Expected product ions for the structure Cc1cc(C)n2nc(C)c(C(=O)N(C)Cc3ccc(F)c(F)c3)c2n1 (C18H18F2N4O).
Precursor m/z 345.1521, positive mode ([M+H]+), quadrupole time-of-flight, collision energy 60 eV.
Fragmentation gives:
BIG PEAKS (>30%) | 107.0609 133.0762 188.0823
MID-SIZE PEAKS (5-30%) | 92.0500 93.0452 134.0740 160.0875
SMALL PEAKS (<5%) | 67.0295 80.0497 119.0611 120.0561 173.0589
CCS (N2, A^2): 178.4
